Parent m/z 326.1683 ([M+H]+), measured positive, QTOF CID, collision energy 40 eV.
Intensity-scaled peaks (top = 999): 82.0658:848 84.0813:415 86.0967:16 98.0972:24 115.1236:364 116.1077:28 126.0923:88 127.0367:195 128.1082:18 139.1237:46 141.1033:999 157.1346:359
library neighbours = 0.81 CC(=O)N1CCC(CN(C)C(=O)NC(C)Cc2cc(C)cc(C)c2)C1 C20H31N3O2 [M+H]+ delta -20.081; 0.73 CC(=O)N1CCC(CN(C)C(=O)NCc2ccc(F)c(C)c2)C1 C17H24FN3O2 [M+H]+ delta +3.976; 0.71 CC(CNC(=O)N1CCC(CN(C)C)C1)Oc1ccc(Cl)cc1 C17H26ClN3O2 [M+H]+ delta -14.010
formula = C16H21F2N3O2
fragments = 141.1033 C7H13N2O+; 84.0813 C5H10N+; 82.0658 C5H8N+
smiles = CC(=O)N1CCC(CN(C)C(=O)NCc2cc(F)ccc2F)C1
